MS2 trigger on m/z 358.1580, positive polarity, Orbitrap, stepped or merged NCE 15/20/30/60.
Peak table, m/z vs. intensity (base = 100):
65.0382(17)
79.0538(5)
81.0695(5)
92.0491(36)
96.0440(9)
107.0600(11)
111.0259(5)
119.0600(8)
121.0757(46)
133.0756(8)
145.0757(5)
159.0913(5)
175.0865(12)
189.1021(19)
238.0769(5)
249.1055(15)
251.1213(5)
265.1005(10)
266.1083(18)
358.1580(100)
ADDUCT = [M+H]+
NEUTRAL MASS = 357.1511
PRECURSOR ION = C19H24N3O2S+
FRAGMENTS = 266.1083 C13H18N2O2S+; 249.1055 C13H17N2OS+; 189.1021 C11H13N2O+; 175.0865 C10H11N2O+; 121.0757 C7H9N2+; 107.0600 C6H7N2+; 92.0491 C6H6N+; 65.0382 C5H5+
FORMULA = C19H23N3O2S
RDBE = 10
GROUPS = aniline nitrogen, benzene ring, pyridine, morpholine
SMILES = O=S1(=Nc2ccccc2)CCC2(CC1)CN(c1ccccn1)CCO2
